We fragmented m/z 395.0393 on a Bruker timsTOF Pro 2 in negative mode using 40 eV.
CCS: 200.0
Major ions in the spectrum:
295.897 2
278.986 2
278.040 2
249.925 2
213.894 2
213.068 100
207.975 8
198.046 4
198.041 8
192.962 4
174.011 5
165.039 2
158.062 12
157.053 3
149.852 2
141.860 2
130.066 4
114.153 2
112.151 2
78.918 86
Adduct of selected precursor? [M-H]-
Provide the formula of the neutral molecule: C20H17BrN2O2
Proposed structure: Cn1cc(C(=O)NC2CC2c2ccccc2Br)c2ccccc2c1=O
Can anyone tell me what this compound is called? N-[(1R,2S)-2-(2-bromophenyl)cyclopropyl]-2-methyl-1-oxo-1,2-dihydroisoquinoline-4-carboxamide
